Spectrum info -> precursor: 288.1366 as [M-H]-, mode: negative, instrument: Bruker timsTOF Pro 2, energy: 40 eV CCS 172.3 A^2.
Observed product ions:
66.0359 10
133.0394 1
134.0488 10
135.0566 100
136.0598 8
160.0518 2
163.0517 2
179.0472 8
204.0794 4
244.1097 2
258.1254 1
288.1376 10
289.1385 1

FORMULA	C15H19N3O3
SMILES	O=C(c1cc(=O)[nH]c(C2CC2)n1)N1CCOCC1C1CC1
NAME	2-cyclopropyl-6-(3-cyclopropylmorpholine-4-carbonyl)-3,4-dihydropyrimidin-4-one
